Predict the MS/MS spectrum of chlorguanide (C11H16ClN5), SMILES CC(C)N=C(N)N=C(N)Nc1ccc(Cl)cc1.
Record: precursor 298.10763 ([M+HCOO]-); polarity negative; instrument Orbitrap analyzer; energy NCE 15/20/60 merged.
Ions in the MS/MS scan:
41.01411	0.20
44.99782	1.00
83.06108	0.21
125.08291	0.53
126.01109	0.18
151.00634	0.10
168.03289	0.47
252.10134	0.48
